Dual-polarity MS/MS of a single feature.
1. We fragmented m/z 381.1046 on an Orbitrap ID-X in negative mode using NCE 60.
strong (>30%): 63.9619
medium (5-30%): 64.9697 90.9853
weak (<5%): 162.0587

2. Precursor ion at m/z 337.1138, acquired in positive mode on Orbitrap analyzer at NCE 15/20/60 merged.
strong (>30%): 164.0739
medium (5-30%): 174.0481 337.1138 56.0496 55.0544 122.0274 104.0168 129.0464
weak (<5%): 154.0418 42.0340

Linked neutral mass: 336.1064 from 381.1046 as [M+HCOO]-; 336.1065 from 337.1138 as [M+H]+
formula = C12H18F2N4O3S
fragments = from the [M+H]+ precursor, 174.0481 C6H6F2N3O+, 164.0739 C6H14NO2S+, 122.0274 C3H8NO2S+, 56.0496 C3H6N+, 55.0544 C4H7+
smiles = CC1CCN(C(=O)Nc2cnn(CC(F)F)c2)CCS1(=O)=O
